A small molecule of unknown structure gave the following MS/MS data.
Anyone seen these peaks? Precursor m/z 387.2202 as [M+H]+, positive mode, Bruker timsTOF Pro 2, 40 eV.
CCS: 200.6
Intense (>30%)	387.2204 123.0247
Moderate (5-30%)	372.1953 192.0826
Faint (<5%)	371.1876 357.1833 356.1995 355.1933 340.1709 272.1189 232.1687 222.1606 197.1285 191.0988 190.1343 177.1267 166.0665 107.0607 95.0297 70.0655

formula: C21H27FN4O2
smiles: COCc1cc(N2CCN(C(=O)c3ccc(F)cc3)CC2)nc(C(C)(C)C)n1
